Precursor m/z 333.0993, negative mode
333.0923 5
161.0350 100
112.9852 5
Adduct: [M-H]-
Formula: C18H14N4O3
Smiles: N1C(=O)c2ccc(NC(=O)NC(C)c3ccc(C#N)cc3)cc2C1=O
Instrument: Orbitrap ID-X
Collision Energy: NCE 20%
